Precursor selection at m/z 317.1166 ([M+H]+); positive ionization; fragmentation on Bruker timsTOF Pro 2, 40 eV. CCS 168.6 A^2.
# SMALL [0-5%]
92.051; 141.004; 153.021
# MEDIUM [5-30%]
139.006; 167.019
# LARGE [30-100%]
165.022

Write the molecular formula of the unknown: C16H17ClN4O. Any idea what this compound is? 2-[({6-chloroimidazo[1,2-a]pyridin-2-yl}methyl)[(pyridin-3-yl)methyl]amino]ethan-1-ol. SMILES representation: OCCN(Cc1cccnc1)Cc1cn2cc(Cl)ccc2n1.
